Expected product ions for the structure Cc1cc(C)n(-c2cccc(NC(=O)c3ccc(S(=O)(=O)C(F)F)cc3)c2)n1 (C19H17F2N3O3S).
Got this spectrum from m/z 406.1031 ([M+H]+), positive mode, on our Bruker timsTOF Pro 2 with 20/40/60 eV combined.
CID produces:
+++ [>30%]:
105.034 [C7H5O+] 291.137 [C18H17N3O+] 406.104 [C19H18F2N3O3S+]
++ [5-30%]:
77.039 [C6H5+] 186.103 290.129 [C18H16N3O+]
+ [<5%]:
104.026 169.077 170.083 214.098 [C12H12N3O+] 262.135 276.114 [C17H14N3O+]
CCS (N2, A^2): 204.5
